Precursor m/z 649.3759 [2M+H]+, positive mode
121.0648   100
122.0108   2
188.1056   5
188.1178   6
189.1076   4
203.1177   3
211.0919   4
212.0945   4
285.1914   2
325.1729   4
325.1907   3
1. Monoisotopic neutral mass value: 324.1838
2. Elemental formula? C20H24N2O2
3. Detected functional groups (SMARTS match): lactam, methoxy, secondary amine, benzene ring
4. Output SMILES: COc1ccc(CNC(C)c2cccc(N3CCCC3=O)c2)cc1
5. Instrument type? Bruker timsTOF Pro 2
6. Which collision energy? 40 eV
7. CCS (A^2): 249.3
